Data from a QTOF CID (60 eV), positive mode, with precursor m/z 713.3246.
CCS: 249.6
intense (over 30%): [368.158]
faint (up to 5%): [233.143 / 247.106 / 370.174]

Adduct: [2M+Na]+
Formula: C18H23N3O4
Fragments: 368.158 C18H23N3NaO4+
Rdbe: 9
Groups: amide, methoxy, pyridine, pyrrolidine
Smiles: COc1cccc(C(=O)N2C(C(=O)N3CCCC3)CC3OCCC32)n1
Name: rac-2-[(3aR,5R,6aR)-5-(pyrrolidine-1-carbonyl)-hexahydro-2H-furo[3,2-b]pyrrole-4-carbonyl]-6-methoxypyridine
